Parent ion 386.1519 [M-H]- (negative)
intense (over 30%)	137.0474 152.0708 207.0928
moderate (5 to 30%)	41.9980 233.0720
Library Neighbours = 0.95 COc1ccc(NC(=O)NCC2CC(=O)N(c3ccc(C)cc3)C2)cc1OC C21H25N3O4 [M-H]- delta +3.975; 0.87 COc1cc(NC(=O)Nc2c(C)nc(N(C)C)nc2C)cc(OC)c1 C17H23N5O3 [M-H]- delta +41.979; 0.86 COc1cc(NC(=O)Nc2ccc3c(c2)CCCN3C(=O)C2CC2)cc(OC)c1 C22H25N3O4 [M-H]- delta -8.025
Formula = C20H22FN3O4
Diagnostic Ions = 41.9980 = cyanate
Groups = lactam, methoxy, urea, benzene ring, aryl fluoride
Smiles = COc1cccc(NC(=O)NCC2CC(=O)N(c3ccc(F)cc3)C2)c1OC
Instrument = Orbitrap ID-X
Collision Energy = NCE 20%
